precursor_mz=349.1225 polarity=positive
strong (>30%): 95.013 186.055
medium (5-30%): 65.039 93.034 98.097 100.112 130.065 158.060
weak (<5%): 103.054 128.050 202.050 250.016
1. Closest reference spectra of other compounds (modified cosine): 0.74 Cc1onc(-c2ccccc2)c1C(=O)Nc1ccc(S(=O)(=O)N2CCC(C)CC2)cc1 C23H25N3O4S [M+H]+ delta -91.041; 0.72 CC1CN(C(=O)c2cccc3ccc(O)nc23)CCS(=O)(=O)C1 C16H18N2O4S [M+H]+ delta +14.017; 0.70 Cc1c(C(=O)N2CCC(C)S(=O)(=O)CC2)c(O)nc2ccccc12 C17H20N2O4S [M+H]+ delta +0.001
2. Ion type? [M+H]+
3. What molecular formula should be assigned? C17H20N2O4S
4. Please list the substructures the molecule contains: amide, sulfonamide, benzene ring, piperidine, furan
5. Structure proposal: CC1CCN(S(=O)(=O)c2ccc(NC(=O)c3ccco3)cc2)CC1
6. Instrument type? Bruker timsTOF Pro 2
7. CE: 40 eV
8. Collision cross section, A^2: 184.0
